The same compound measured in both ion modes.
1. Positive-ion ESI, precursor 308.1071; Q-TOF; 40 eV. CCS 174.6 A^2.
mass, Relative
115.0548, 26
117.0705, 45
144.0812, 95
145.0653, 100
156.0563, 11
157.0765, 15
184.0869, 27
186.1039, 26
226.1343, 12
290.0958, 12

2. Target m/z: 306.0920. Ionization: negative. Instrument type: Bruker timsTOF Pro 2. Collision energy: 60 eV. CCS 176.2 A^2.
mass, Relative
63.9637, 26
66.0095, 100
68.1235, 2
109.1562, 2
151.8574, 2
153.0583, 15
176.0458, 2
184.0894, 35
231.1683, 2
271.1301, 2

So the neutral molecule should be 307.0998 from 308.1071 as [M+H]+, 307.0993 from 306.0920 as [M-H]-.
1. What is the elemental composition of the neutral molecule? C14H17N3O3S
2. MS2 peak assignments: from the [M-H]- precursor, 184.0894 C11H10N3-, 66.0095 C2N3-, 63.9637 O2S-
3. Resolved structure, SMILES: O=S(=O)(CCCO)c1nc(-c2ccc3c(c2)CCC3)n[nH]1
